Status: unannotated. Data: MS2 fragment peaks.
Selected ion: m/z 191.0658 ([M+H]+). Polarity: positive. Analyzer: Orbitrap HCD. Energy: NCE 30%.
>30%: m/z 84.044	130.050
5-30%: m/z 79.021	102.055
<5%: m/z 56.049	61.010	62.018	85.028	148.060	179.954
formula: C6H10N2O5
class: Carboxylic acids and derivatives / Amino acids, peptides, and analogues
smiles: NC(=O)NC(CCC(=O)O)C(=O)O
name: Carglumic acid
reported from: Homo sapiens, Caenorhabditis elegans
